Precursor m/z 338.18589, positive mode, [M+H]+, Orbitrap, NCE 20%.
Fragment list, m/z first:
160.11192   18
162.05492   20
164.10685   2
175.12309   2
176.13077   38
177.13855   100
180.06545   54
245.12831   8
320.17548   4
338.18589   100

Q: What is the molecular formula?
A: C20H23N3O2
Q: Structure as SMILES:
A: O=C(c1ccc(C2CC2)[nH]c1=O)N1CCCCCC1c1ccncc1
